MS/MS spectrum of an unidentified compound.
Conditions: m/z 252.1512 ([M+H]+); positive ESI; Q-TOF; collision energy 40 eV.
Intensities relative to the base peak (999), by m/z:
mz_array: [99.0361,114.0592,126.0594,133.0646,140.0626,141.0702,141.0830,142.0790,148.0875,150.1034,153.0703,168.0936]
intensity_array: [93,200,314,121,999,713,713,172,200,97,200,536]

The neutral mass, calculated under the [M+H]+ assumption, is 252.1512 - 1.0073 = 251.1439 Da.
9 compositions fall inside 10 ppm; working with C13H18FN3O (+2.1 ppm; RDBE 6).
Annotated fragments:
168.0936 C8H11FN3+, loss of C5H8O
142.0790 C6H9FN3+, loss of C7H10O
140.0626 C6H7FN3+, loss of C7H12O
126.0594 C6H7FN2+, loss of C7H12NO
99.0361 C4H4FN2+, loss of C9H15NO
Annotated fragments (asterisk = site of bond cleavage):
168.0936 *CCN(*)c1ncnc(CC)c1F
142.0790 *N(*)c1ncnc(CC)c1F
140.0626 *N(*)c1ncnc(CC)c1F
126.0594 *c1ncnc(CC)c1F
Our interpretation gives 3-cyclopropyl-4-(6-ethyl-5-fluoropyrimidin-4-yl)morpholine (C13H18FN3O): CCc1ncnc(N2CCOCC2C2CC2)c1F
